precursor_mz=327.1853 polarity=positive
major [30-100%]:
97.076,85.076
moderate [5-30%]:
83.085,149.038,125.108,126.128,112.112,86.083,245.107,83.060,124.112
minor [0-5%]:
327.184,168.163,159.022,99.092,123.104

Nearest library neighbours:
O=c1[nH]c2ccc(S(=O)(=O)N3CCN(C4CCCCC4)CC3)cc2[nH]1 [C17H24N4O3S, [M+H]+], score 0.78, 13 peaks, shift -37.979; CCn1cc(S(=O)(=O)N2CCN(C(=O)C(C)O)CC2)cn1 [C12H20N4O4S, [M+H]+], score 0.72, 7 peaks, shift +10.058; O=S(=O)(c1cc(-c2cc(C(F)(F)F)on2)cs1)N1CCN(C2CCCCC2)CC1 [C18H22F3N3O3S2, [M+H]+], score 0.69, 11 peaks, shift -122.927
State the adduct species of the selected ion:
[M+H]+
Formulas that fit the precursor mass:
C13H20F2N8 (+0.4 ppm), C15H26N4O2S (+1.2 ppm), C20H23FN2O (-4.3 ppm); 31 CHNOPSFCl formulas within 10 ppm
Deduce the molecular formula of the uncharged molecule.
C15H26N4O2S
What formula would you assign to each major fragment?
149.038 C4H9N2O2S+; 126.128 C8H16N+; 125.108 C7H13N2+; 112.112 C7H14N+; 97.076 C5H9N2+; 86.083 C4H10N2+; 85.076 C4H9N2+; 83.085 C6H11+
List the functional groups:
tertiary amine, sulfonamide, piperazine, pyrazole
Enter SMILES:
Cc1cnn(C)c1S(=O)(=O)N1CCN(C2CCCCC2)CC1
Chemical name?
1-cyclohexyl-4-[(1,4-dimethyl-1H-pyrazol-5-yl)sulfonyl]piperazine
MS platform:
Bruker timsTOF Pro 2
CE:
40 eV
Collision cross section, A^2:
174.8
